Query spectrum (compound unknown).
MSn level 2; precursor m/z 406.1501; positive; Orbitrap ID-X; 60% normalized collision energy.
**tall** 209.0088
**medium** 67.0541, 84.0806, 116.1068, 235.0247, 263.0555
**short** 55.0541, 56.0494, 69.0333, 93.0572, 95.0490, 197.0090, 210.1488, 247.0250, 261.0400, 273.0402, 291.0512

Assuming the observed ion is [M+H]+, M is 406.1501 - 1.0073 = 405.1428 Da.
Mass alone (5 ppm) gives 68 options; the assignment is C18H23ClF3N3O2, error -0.7 ppm, RDBE 7.
The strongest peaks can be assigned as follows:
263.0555 C11H11ClF3N2+, loss of C7H13NO2
235.0247 C9H7ClF3N2+, loss of C9H17NO2
209.0088 C7H5ClF3N2+, loss of C11H19NO2
197.0090 C6H5ClF3N2+, loss of C12H19NO2
116.1068 C6H14NO+, loss of C12H10ClF3N2O
95.0490 C6H7O+, loss of C12H17ClF3N3O
84.0806 C5H10N+, loss of C13H14ClF3N2O2; tetrahydropyridinium (piperidine type)
67.0541 C5H7+, loss of C13H17ClF3N3O2
It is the C18H23ClF3N3O2 compound drawn as COC1CCCN(C(=O)C2CCN(c3ncc(C(F)(F)F)cc3Cl)CC2)C1.
Caveat: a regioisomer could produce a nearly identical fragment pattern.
